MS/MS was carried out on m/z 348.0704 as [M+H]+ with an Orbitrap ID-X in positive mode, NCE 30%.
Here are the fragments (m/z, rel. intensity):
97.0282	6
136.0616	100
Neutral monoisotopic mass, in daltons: 347.0631
Which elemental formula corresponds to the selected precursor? C10H15N5O7P+
Peak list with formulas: 136.0616 C5H6N5+; 97.0282 C5H5O2+
Which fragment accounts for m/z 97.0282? C5H5O2+
Informative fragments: 136.0616 = protonated adenine
Provide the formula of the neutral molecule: C10H14N5O7P
What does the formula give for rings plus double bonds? 7
Biosynthetic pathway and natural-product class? Carbohydrates > Nucleosides
Name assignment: 5'-adenylic acid
Tentative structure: Nc1ncnc2c1ncn2C1OC(COP(=O)(O)O)C(O)C1O
Organisms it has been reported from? Homo sapiens, Caenorhabditis elegans, Phaseolus vulgaris and 1 more
